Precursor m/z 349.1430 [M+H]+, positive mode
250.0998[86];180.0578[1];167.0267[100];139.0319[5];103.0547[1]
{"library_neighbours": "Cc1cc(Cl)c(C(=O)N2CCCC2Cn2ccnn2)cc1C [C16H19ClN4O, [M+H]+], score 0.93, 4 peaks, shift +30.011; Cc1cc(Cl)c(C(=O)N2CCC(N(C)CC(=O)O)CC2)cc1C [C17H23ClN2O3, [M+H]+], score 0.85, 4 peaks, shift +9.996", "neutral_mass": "348.1353", "formula": "C17H21ClN4O2", "smiles": "Cc1cc(Cl)c(C(=O)N2CCCC2Cn2cc(CO)nn2)cc1C", "instrument": "Bruker timsTOF Pro 2", "collision_energy": "40 eV", "ccs": "182.0"}
